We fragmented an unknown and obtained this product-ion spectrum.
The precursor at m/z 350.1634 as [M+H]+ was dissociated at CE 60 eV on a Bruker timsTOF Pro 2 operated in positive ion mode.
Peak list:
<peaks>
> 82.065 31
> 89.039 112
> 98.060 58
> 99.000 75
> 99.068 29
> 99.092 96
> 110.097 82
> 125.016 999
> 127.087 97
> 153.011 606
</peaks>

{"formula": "C18H24ClN3O2", "smiles": "Cc1c(Cl)cccc1C(=O)NC1CCN(C2CCN(C)C2=O)CC1"}
